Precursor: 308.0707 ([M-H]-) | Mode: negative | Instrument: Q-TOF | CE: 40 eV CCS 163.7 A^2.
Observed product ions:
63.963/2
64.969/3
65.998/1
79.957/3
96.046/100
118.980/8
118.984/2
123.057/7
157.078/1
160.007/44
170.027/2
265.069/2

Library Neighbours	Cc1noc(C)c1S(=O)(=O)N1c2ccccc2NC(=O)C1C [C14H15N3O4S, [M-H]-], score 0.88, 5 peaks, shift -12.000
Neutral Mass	309.0783
Formula	C13H15N3O4S
Smiles	Cc1noc(C)c1S(=O)(=O)NC(C(N)=O)c1ccccc1
